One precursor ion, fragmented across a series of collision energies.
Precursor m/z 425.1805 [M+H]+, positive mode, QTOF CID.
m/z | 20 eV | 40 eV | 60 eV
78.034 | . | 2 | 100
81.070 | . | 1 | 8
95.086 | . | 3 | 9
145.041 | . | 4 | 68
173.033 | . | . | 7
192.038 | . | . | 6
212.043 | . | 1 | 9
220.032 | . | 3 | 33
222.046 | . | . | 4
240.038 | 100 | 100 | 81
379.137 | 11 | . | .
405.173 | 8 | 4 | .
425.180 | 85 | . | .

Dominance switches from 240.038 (C10H5F3N3O+) to 78.034 (C5H4N+) across the collision energy range.
Identify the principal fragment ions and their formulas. 379.137 C18H18F3N4O2+; 240.038 C10H5F3N3O+; 220.032 C10H4F2N3O+; 78.034 C5H4N+. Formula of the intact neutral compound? C20H23F3N4O3. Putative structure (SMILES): CCOC(=O)CCC1CCCN(C(=O)c2cnn(-c3ccccn3)c2C(F)(F)F)C1.
